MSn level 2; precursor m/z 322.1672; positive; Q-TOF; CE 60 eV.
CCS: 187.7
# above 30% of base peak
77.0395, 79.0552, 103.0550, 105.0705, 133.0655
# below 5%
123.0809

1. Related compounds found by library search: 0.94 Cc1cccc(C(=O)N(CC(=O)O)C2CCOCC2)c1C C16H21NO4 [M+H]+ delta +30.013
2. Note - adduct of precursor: [M+H]+
3. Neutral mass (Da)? 321.1590
4. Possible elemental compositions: C15H20FN5O2 (-0.6 ppm), C18H19N5O (+3.0 ppm), C14H24FNO6 (+3.6 ppm); 25 CHNOPSFCl formulas within 10 ppm
5. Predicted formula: C18H19N5O
6. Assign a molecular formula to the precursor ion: C18H20N5O+
7. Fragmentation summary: 105.0705 C8H9+, 103.0550 C8H7+, 79.0552 C6H7+
8. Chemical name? 5-[4-(4-ethylbenzoyl)piperazin-1-yl]pyrazine-2-carbonitrile
9. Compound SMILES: CCc1ccc(C(=O)N2CCN(c3cnc(C#N)cn3)CC2)cc1
